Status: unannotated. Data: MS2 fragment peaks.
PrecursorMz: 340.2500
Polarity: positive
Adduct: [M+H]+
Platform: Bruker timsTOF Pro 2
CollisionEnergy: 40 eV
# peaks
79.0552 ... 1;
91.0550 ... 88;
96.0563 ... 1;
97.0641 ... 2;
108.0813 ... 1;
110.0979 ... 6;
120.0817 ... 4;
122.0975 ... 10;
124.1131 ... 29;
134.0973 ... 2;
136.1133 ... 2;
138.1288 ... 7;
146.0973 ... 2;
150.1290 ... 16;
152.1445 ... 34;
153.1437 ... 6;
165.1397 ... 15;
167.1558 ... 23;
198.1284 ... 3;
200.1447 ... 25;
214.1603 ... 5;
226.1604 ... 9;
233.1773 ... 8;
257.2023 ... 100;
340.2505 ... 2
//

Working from [M+H]+: M = 340.2500 - 1.0073 = 339.2427 Da.
Candidate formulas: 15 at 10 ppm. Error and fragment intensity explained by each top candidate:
C20H29N5 +1.3 ppm, 97%
C17H30FN5O -2.1 ppm, 61%
C17H33N5S -8.7 ppm, 61%
We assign C20H29N5, which fits the MS/MS peaks best (+1.3 ppm; RDBE = 9).
With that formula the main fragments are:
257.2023 C17H25N2+, loss of C3H5N3
200.1447 C14H18N+, loss of C6H12N4
152.1445 C10H18N+, loss of C10H12N4
124.1131 C8H14N+, loss of C12H16N4
91.0550 C7H7+, loss of C13H23N5; benzyl/tropylium
Which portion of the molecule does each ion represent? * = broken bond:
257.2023 *CN1CCC2(CC1)CCN(Cc1ccccc1)CC2
91.0550 *Cc1ccccc1
ID: Cn1cnnc1CN1CCC2(CCN(Cc3ccccc3)CC2)CC1  FORMULA: C20H29N5
